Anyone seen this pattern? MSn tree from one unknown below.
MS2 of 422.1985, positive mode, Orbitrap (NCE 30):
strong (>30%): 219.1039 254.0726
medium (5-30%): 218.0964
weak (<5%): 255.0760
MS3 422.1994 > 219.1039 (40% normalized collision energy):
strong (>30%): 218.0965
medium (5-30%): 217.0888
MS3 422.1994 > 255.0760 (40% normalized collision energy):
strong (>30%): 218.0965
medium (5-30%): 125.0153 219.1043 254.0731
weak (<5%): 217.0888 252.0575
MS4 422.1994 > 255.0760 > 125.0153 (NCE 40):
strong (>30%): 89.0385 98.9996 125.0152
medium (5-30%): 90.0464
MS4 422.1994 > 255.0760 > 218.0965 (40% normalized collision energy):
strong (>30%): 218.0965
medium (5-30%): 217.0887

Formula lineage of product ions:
C25H29ClN3O+ -(C9H16ClN2O)-> C16H13N+
{"adduct": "[M+H]+", "formula": "C25H28ClN3O", "name": "1-({1-[(3-CHLOROPHENYL)METHYL]-1H-INDOL-2-YL}METHYL)-N-CYCLOPROPYLPIPERIDINE-4-CARBOXAMIDE", "smiles": "O=C(NC1CC1)C1CCN(Cc2cc3ccccc3n2Cc2cccc(Cl)c2)CC1"}
